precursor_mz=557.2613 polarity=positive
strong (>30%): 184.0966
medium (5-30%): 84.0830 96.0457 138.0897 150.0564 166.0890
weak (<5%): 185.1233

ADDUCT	[2M+H]+
NEUTRAL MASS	278.1267
FORMULA	C14H18N2O4
FRAGMENTS	184.0966 C9H14NO3+; 150.0564 C8H8NO2+; 138.0897 C8H12NO+; 96.0457 C5H6NO+
GROUPS	carboxylic acid; amide; pyridine; pyrrolidine
NAME	3-methyl-1-[3-(2-oxo-1,2-dihydropyridin-1-yl)propanoyl]pyrrolidine-3-carboxylic acid
SMILES	CC1(C(=O)O)CCN(C(=O)CCn2ccccc2=O)C1
INSTRUMENT	Bruker timsTOF Pro 2
COLLISION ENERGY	60 eV
CCS	208.1
